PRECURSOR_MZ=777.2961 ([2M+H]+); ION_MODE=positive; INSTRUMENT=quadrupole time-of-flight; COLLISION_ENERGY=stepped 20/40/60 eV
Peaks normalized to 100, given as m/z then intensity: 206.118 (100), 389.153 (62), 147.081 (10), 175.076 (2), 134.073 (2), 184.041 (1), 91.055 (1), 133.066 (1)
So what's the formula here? C20H24N2O4S. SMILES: CCC(NC(=O)c1cc2c(s1)CCOC2)c1ccccc1OCC(=O)NC.
